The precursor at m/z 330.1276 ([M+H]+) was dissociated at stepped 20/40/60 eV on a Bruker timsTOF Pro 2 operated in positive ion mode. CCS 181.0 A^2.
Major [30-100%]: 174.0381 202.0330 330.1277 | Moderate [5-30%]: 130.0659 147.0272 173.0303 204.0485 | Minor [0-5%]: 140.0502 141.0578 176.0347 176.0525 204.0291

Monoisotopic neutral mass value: 329.1198
Can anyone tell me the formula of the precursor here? C17H20N3O2S+
Annotated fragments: 204.0485 C11H10NOS+; 202.0330 C11H8NOS+; 176.0525 C10H10NS+; 174.0381 C10H8NS+; 173.0303 C10H7NS+
The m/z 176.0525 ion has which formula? C10H10NS+
Determine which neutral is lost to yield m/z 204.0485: C6H10N2O
What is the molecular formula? C17H19N3O2S
Double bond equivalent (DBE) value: 10
What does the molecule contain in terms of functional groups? amide; pyridine; piperidine; thiophene
Resolved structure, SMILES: Cc1nc(-c2ccsc2)ccc1C(=O)N1CCC(C(N)=O)CC1
